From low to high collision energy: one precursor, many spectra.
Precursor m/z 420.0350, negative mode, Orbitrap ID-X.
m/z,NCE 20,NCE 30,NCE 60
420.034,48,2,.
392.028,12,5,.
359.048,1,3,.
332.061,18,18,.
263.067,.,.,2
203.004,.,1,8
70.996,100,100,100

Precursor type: [M-H]-
Composition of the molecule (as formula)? C15H9F6N5OS
Structure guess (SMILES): C(F)(F)(F)c1cc(C(F)(F)F)n(-c2ccc(NC(=O)c3snnc3C)cc2)n1
